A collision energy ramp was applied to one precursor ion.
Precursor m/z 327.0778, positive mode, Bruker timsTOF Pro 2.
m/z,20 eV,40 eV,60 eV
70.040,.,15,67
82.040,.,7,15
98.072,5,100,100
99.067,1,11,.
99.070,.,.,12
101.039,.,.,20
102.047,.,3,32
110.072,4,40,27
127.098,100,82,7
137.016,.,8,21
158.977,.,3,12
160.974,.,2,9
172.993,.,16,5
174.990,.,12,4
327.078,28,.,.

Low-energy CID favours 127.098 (C5H11N4+), whereas high-energy CID favours 98.072 (C4H8N3+).
1. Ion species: [M+H]+
2. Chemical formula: C14H16Cl2N4O
3. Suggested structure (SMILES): c1(Cl)c(Cl)cccc1CCC(=O)NCc1nncn1CC
